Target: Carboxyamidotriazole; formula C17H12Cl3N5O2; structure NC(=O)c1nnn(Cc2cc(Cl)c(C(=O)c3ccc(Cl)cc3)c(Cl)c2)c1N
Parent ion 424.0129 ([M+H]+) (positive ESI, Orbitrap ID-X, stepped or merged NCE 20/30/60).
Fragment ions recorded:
Product m/z Relative    ion
138.994     100.0       C7H4ClO+
211.967     73.0
268.969     45.6        C13H8Cl3+
296.965     35.7        C14H8Cl3O+
